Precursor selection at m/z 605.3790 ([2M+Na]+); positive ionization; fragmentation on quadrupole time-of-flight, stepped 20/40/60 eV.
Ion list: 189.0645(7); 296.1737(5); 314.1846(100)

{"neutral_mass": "291.1947", "formula": "C16H25N3O2", "fragments": "314.1846 C16H25N3NaO2+, 296.1737 C16H23N3NaO+, 189.0645 C8H10N2NaO2+", "smiles": "CN(C)c1ccnc(C(=O)NCC2(O)CCCCCC2)c1"}
